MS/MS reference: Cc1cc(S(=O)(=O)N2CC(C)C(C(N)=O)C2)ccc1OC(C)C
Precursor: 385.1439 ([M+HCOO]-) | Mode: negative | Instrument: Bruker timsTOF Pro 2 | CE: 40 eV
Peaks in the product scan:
mass | 98.061 | 106.043 | 122.038 | 149.097 | 149.101 | 170.005 | 198.023 | 213.058 | 228.070 | 296.132 | 297.095 | 339.135
Int. | 0.21 | 0.09 | 0.02 | 0.09 | 0.05 | 0.26 | 0.66 | 1.00 | 0.32 | 0.71 | 0.10 | 0.05
annotation | C5H8NO- | C7H6O- | - | C10H13O- | - | C7H6O3S- | C8H8NO3S- | C10H13O3S- | C10H14NO3S- | C15H22NO3S- | - | C16H23N2O4S-
